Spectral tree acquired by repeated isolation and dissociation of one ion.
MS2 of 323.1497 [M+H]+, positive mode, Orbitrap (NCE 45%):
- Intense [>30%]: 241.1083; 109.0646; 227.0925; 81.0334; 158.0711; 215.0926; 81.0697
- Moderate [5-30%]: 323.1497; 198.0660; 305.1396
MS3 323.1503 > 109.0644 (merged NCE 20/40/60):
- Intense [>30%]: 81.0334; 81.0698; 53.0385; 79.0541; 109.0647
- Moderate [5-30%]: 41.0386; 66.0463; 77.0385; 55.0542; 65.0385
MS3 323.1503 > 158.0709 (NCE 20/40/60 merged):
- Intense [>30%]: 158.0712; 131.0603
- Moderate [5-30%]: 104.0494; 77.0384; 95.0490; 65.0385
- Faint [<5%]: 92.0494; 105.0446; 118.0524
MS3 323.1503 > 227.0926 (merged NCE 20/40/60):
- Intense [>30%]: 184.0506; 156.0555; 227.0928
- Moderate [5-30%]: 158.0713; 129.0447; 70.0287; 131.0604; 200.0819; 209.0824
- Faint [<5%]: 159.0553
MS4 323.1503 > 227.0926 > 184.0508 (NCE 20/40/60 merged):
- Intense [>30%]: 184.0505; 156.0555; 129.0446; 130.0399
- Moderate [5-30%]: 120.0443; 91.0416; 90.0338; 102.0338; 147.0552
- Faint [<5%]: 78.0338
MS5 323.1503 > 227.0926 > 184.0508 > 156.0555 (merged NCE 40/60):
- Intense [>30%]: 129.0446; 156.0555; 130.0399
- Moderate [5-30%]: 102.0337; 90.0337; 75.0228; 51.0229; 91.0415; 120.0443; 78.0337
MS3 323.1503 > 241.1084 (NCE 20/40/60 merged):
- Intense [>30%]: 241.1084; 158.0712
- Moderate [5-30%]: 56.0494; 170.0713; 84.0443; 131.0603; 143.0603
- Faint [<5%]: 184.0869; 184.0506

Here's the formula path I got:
C18H19N4O2+ -(C11H10N4O)-> C7H9O+
C18H19N4O2+ -(C9H11NO2)-> C9H8N3+
C18H19N4O2+ -(C6H8O)-> C12H11N4O+ -(C2H5N)-> C10H6N3O+ -(CO)-> C9H6N3+
C18H19N4O2+ -(C5H6O)-> C13H13N4O+
FORMULA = C18H18N4O2
SMILES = CC(Cc1ccco1)N1CC(O)=C(c2nc3ccccc3[nH]2)C1=N
